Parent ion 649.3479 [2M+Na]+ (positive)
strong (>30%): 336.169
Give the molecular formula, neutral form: C18H23N3O2
What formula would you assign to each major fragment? 336.169 C18H23N3NaO2+
Which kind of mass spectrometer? Bruker timsTOF Pro 2
CE: 20 eV
CCS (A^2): 248.3
